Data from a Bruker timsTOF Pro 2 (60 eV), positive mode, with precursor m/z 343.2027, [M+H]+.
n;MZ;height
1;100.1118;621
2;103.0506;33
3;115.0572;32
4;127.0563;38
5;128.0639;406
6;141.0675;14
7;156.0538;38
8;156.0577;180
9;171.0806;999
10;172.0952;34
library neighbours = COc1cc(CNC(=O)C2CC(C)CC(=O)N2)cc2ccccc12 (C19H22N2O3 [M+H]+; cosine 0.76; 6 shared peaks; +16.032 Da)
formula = C20H26N2O3
smiles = COc1ccc2cccc(CC(=O)NC(C)(CC(C)C)C(N)=O)c2c1
